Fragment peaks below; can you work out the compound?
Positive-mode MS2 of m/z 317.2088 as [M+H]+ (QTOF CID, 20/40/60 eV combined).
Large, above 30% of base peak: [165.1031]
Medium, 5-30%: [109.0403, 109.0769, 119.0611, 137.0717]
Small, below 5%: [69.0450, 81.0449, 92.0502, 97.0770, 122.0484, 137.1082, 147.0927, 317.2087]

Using [M+H]+, the arithmetic 317.2088 - 1.0073 gives 316.2015 Da for M.
Exam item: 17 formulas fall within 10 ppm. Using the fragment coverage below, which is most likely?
C16H24N6O +1.2 ppm, 98%
C13H25FN6O2 -2.5 ppm, 93%
C14H29N4O2P -4.1 ppm, 93%
The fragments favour C16H24N6O (+1.2 ppm; RDBE 8).
Assigned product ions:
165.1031 C9H13N2O+, loss of C7H12N4
137.1082 C8H13N2+, loss of C8H12N4O
137.0717 C7H9N2O+, loss of C9H16N4
119.0611 C7H7N2+, loss of C9H18N4O
109.0769 C6H9N2+, loss of C10H16N4O
Substructure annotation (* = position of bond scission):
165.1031 *C(=O)c1cn(CC)nc1C(C)C
137.1082 *c1cn(CC)nc1C(C)C
137.0717 *C(=O)c1cn(*)nc1C(C)C
109.0769 *c1cn(*)nc1C(C)C
Everything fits CCn1cc(C(=O)N2CCCC(n3cncn3)C2)c(C(C)C)n1, a C16H24N6O molecule.
